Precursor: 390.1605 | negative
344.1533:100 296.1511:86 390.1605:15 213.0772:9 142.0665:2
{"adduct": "[M+HCOO]-", "candidate_formulas": "C17H23N5OS (-0.1 ppm), C17H29ClNO2P (-0.4 ppm), C14H21F6N3 (-4.8 ppm), C10H28N5O4PS (+6.8 ppm), C12H29FN3O3PS (-8.2 ppm); 45 CHNOPSFCl formulas within 10 ppm", "formula": "C17H23N5OS", "precursor_ion": "C18H24N5O3S-", "neutral_losses": "CH2O2 (formic acid from the adduct) to 344.1533", "smiles": "CSC1(CNC(=O)NC(C)c2ccc(-n3ccnn3)cc2)CCC1", "instrument": "Bruker timsTOF Pro 2", "collision_energy": "20 eV", "ccs": "197.8"}
